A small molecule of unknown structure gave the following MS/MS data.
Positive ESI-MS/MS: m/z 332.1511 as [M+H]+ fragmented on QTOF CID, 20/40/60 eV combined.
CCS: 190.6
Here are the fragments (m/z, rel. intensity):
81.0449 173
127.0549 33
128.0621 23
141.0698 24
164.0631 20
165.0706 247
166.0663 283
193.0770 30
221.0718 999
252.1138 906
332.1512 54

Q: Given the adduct [M+H]+, what is the neutral mass? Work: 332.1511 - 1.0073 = 331.1438 Da.
A 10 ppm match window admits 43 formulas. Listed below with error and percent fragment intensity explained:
C11H19ClFN9 +0.7 ppm, 98%
C19H17N5O +1.6 ppm, 100%
C11H21N7O3S +3.5 ppm, 99%
C9H23FN5O5P +5.3 ppm, 91%
C10H25N3O7S +7.6 ppm, 92%
Equal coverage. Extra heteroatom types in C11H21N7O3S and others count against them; C19H17N5O stands (+1.6 ppm, RDBE 14).
Given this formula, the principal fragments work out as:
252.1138 C15H14N3O+, loss of C4H4N2
221.0718 C14H9N2O+, loss of C5H9N3
193.0770 C13H9N2+, loss of C6H9N3O
127.0549 C10H7+, loss of C9H11N5O
81.0449 C4H5N2+, loss of C15H13N3O
Product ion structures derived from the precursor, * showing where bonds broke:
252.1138 *N(C)C(=O)c1cc(-c2ccc3ccccc3c2)[nH]n1
221.0718 *C(=O)c1cc(-c2ccc3ccccc3c2)[nH]n1
193.0770 *c1cc(-c2ccc3ccccc3c2)[nH]n1
127.0549 *c1ccc2ccccc2c1
Spectrum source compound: CN(Cc1c[nH]cn1)C(=O)c1cc(-c2ccc3ccccc3c2)[nH]n1, C19H17N5O.
